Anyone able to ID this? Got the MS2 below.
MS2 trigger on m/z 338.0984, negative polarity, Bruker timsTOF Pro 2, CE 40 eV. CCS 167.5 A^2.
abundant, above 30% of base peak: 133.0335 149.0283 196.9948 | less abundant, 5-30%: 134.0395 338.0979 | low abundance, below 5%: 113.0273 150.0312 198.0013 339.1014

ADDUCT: [M-H]-
NEUTRAL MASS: 339.1053
PRECURSOR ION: C15H17FN3O3S-
FRAGMENTS: 196.9948 C8H4FNO2S-, 133.0335 C5H9O2S-
FORMULA: C15H18FN3O3S
SMILES: NC(=O)CC1CCCN(S(=O)(=O)c2c[nH]c3cccc(F)c23)C1
